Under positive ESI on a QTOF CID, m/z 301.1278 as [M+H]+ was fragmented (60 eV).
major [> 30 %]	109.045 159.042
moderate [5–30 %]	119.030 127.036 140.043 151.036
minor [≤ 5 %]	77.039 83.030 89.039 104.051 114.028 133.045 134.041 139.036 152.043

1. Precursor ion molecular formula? C13H16F3N4O+
2. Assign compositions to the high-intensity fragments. 159.042 C8H6F3+; 139.036 C8H5F2+; 127.036 C7H5F2+; 109.045 C7H6F+
3. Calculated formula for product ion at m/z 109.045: C7H6F+
4. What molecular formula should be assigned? C13H15F3N4O
5. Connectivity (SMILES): CCC(O)Cn1nnc(Cc2ccc(C(F)(F)F)cc2)n1
